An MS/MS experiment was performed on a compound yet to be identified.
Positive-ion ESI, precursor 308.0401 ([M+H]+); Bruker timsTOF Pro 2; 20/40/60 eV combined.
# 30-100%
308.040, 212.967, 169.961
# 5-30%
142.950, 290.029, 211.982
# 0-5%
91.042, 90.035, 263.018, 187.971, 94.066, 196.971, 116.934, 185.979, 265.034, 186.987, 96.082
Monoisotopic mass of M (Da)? 307.0320
Elemental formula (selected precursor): C13H15BrN3O+
List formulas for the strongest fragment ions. 290.029 C13H13BrN3+; 212.967 C7H6BrN2O+; 169.961 C6H5BrN+; 91.042 C6H5N+; 90.035 C6H4N+
Annotate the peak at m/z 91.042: C6H5N+
Losses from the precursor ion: H2O (water) to 290.029
Identify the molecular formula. C13H14BrN3O
Anyone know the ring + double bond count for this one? 8
Which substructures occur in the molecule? amide; nitrile; pyridine; aryl bromide
What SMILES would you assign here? Cc1nc(NC(=O)C2(C#N)CCCC2)ccc1Br
